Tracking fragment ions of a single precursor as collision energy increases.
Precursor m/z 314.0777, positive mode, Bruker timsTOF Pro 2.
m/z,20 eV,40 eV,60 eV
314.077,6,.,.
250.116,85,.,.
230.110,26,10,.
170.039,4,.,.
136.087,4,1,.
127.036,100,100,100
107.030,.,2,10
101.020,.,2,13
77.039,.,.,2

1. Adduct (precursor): [M+H]+
2. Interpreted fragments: 127.036 C7H5F2+
3. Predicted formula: C13H13F2N3O2S
4. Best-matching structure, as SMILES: Cc1cc(C)nc(NS(=O)(=O)Cc2ccc(F)cc2F)n1
5. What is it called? 1-(2,4-difluorophenyl)-N-(4,6-dimethylpyrimidin-2-yl)methanesulfonamide
